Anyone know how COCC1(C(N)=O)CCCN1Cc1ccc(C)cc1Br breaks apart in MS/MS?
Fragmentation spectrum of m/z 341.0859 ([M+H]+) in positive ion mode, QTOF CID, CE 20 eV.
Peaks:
#1 114.0919: 9
#2 159.1135: 2
#3 182.9809: 81
#4 296.0651: 100
#5 309.0599: 13
#6 341.0871: 77
